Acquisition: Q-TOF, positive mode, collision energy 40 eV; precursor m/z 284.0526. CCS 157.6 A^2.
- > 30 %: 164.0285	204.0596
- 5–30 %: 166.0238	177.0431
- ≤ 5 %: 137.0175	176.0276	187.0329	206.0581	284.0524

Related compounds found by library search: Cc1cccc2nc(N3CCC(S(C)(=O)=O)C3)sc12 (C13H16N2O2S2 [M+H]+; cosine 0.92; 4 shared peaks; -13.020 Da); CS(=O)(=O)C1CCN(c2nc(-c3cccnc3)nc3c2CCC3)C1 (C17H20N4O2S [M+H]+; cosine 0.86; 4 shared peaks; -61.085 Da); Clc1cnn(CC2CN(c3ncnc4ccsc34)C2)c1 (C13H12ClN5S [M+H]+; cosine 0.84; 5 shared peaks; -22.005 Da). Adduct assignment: [M+H]+. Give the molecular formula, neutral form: C11H13N3O2S2. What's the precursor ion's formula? C11H14N3O2S2+. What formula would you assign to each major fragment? 164.0285 C7H6N3S+. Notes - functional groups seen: sulfone, pyrrolidine, thiophene, pyrimidine. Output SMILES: CS(=O)(=O)C1CCN(c2ncnc3ccsc23)C1.
